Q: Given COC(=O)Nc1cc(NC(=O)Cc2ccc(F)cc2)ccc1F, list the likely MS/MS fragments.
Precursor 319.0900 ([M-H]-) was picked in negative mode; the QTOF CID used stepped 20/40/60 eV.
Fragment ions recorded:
109.046 46 C7H6F-
124.043 2
135.025 80 C8H4FO-
151.031 23 C7H4FN2O-
177.011 60 C8H2FN2O2-
183.057 3
209.037 56 C9H6FN2O3-
267.058 20 C15H8FN2O2-
287.064 100 C15H9F2N2O2-
319.091 67 C16H13F2N2O3-
CCS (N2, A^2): 177.3
